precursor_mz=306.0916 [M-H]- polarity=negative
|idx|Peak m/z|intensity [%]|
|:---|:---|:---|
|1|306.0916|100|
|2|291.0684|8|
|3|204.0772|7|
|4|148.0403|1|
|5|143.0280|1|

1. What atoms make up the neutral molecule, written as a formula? C14H17N3O3S
2. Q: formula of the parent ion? C14H16N3O3S-
3. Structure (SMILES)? COc1ccc(C=NNC2=NC(=O)C(C)(C)S2)cc1OC
4. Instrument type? Orbitrap ID-X
5. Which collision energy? 20% (normalized)
